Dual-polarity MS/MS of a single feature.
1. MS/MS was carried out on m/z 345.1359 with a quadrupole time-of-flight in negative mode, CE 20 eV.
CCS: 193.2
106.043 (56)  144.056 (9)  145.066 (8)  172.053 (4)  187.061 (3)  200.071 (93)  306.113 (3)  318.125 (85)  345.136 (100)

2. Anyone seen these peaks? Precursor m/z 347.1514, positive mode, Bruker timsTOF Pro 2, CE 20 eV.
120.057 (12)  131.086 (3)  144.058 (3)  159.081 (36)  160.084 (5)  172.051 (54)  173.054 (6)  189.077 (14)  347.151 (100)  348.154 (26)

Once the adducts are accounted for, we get 346.1432 from 345.1359 as [M-H]-; 346.1441 from 347.1514 as [M+H]+.
- Elemental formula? C20H18N4O2
- Exercise: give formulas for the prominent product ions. from the [M-H]- precursor, 200.071 C12H10NO2-; 172.053 C9H6N3O-; 145.066 C10H9O-; 144.056 C8H6N3-
- Structure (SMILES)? C#CCOc1ccc(CCNC(=O)c2cccc(-n3cncn3)c2)cc1
